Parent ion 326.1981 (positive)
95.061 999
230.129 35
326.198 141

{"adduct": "[M+H]+", "formula": "C18H23N5O", "smiles": "Cc1cccc2nc(N3CCCN(Cc4cnn(C)c4)CC3)oc12", "instrument": "Bruker timsTOF Pro 2", "collision_energy": "20 eV", "ccs": "177.5"}
